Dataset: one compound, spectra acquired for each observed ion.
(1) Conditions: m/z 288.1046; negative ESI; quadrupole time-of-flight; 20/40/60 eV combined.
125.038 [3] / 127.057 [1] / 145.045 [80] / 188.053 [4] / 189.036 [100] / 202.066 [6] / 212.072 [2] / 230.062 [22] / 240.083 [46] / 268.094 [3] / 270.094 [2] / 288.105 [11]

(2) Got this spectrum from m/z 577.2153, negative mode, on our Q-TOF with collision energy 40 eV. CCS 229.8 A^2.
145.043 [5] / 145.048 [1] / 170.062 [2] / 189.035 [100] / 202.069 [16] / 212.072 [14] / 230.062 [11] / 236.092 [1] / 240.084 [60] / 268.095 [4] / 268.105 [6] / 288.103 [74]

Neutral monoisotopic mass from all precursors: 289.1119 from 288.1046 as [M-H]-; 289.1113 from 577.2153 as [2M-H]-.
{"formula": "C16H16FNO3", "fragments": "from the [M-H]- precursor, 240.083 C15H11FNO-, 230.062 C13H9FNO2-, 202.066 C15H8N-, 188.053 C11H7FNO-, 145.045 C10H6F-", "smiles": "O=C(c1ccc(F)c2ccccc12)N1CC(O)CC1CO"}
